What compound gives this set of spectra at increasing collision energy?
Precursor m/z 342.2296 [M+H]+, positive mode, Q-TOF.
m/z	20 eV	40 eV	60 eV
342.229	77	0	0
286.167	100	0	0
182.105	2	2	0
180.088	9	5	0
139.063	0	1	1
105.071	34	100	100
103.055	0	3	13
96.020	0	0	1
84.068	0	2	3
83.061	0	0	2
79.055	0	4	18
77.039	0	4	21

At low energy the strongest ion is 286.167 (C15H20N5O+), but at high energy 105.071 (C8H9+) outgrows it.
Q: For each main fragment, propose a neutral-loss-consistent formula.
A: 286.167 C15H20N5O+, 105.071 C8H9+, 103.055 C8H7+, 79.055 C6H7+, 77.039 C6H5+
Q: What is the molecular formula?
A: C19H27N5O
Q: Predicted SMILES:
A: Cc1ccccc1CN1CCN(C(=O)c2ncn(C(C)(C)C)n2)CC1
